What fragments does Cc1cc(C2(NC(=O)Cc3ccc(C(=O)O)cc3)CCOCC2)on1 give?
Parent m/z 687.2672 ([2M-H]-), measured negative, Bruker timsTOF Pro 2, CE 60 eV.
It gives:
117.0344 26 "C8H5O-" | 124.0762 30 "C7H10NO-" | 135.0451 20 "C8H7O2-" | 152.0705 138 "C8H10NO2-" | 170.0970 152 "C12H12N-" | 181.0978 1000 "C9H13N2O2-" | 201.0919 25 "C13H13O2-" | 244.0974 297 "C14H14NO3-" | 299.1388 31 "C17H19N2O3-" | 343.1296 506 "C18H19N2O5-"
Ion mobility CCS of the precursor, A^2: 272.9
